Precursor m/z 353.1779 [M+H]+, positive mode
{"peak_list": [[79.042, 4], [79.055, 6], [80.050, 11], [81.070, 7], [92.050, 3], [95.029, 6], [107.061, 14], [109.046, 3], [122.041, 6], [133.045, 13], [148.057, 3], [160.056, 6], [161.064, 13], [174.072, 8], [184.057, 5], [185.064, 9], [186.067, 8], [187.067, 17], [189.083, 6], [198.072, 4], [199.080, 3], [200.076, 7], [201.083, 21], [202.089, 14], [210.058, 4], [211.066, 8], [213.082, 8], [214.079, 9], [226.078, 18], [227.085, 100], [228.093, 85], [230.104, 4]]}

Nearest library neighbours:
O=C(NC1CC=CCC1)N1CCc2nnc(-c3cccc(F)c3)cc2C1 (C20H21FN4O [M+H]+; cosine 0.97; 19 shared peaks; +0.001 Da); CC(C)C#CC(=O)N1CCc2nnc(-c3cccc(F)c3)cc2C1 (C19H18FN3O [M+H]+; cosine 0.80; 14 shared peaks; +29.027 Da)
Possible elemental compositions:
C20H21FN4O (+1.9 ppm), C9H24ClF3N8O (-2.1 ppm), C12H22F6N4O (+2.4 ppm), C9H23F3N6O5 (+6.9 ppm); 52 CHNOPSFCl formulas within 10 ppm
Provide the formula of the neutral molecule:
C20H21FN4O
Major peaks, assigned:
228.093 C13H11FN3+, 226.078 C13H9FN3+, 201.083 C12H10FN2+
What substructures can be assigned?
urea, benzene ring, aryl fluoride
Structure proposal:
O=C(NC1CC=CCC1)N1CCc2nnc(-c3ccc(F)cc3)cc2C1
What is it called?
N-(cyclohex-3-en-1-yl)-3-(4-fluorophenyl)-5H,6H,7H,8H-pyrido[4,3-c]pyridazine-6-carboxamide
Instrument:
Bruker timsTOF Pro 2
Energy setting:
60 eV
CCS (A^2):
192.0
